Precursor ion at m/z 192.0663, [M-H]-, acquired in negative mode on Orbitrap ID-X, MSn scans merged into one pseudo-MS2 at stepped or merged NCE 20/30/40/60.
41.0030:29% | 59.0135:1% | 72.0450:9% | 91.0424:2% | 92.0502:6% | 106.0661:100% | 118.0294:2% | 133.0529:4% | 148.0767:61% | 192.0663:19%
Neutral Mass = 193.0739
Formula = C10H11NO3
Fragments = 148.0767 C9H10NO-, 106.0661 C7H8N-, 92.0502 C6H6N-, 72.0450 C3H6NO-, 41.0030 C2HO-
Smiles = CC(=O)N(C)c1ccc(C(=O)O)cc1
